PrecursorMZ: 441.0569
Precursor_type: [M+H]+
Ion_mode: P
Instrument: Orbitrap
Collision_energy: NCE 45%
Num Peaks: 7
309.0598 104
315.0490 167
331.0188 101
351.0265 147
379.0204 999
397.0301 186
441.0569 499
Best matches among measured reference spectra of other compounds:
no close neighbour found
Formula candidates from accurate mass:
C18H12ClF3N4O4 (-0.7 ppm), C15H19Cl2FN4O4S (+1.8 ppm), C13H9FN8O9 (+4.5 ppm); 189 CHNOPSFCl formulas within 5 ppm
Candidate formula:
C18H12ClF3N4O4
Annotated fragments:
397.0301 C16H9ClF3N4O3+; 379.0204 C16H7ClF3N4O2+; 351.0265 C15H7ClF3N4O+; 331.0188 C15H6ClF2N4O+; 315.0490 C15H6F3N4O+
Compound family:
Quinoline carboxylic acids
Structural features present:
carboxylic acid; alcohol; aniline nitrogen; benzene ring; pyridine; aryl fluoride; aryl chloride
Identity:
Delafloxacin
Q: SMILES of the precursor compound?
Nc1nc(-n2cc(C(=O)O)c(=O)c3cc(F)c(N4CC(O)C4)c(Cl)c32)c(F)cc1F
